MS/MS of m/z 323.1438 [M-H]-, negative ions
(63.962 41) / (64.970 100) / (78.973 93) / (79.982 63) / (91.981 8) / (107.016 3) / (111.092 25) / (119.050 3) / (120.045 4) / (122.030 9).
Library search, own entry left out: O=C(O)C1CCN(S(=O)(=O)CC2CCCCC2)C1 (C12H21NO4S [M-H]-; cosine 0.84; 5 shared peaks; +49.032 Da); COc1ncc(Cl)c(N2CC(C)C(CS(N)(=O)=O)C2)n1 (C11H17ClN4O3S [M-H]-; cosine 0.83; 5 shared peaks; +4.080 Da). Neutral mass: 324.1508. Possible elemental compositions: C16H24N2O3S (+1.0 ppm), C16H22ClFN4 (-1.9 ppm), C18H22F2O3 (-8.1 ppm), C12H26ClN4O2P (+8.9 ppm); 39 CHNOPSFCl formulas within 10 ppm. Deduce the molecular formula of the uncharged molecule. C16H24N2O3S. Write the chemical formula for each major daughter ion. 111.092 C6H11N2-, 79.982 H2NO2S-, 78.973 HNO2S-, 64.970 HO2S-, 63.962 O2S-. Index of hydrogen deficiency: 6. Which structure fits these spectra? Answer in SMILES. c1cccc(C(=O)N2CCC(CNS(=O)(=O)CCC)CC2)c1. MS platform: Bruker timsTOF Pro 2. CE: 60 eV. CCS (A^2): 185.1.
